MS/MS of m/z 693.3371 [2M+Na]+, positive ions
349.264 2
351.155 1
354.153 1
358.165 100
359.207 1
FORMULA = C19H21N5O
INSTRUMENT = Bruker timsTOF Pro 2
COLLISION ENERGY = 20 eV
CCS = 267.3
